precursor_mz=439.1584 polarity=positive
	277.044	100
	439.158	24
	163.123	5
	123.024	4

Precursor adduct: [M+H]+
Neutral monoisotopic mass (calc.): 438.1526
Assigned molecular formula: C23H23FN4O2S
Which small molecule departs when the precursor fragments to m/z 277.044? C10H14N2
In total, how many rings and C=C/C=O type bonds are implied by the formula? 14
Q: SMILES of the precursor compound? O=C(Nc1nc(CCC(=O)N2CCN(c3ccccc3)CC2)cs1)c1ccc(F)cc1
Instrument: Orbitrap ID-X
Energy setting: NCE 20
